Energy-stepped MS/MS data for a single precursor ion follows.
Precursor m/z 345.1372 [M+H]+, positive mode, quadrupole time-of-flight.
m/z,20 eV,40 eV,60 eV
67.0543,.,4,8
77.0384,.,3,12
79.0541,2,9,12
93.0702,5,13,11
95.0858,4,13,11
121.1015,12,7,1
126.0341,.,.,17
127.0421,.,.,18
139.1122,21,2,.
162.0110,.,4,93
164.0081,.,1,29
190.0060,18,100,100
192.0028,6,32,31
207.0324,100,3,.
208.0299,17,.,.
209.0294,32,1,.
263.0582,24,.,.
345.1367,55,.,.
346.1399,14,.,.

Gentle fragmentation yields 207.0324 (C10H8ClN2O+) as the main ion, while stronger fragmentation makes 190.0060 (C10H5ClNO+) the main ion.
1. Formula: C19H21ClN2O2
2. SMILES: c1cc(Cl)c2cccnc2c1C(=O)NC1CCOC2(CCCC2)C1
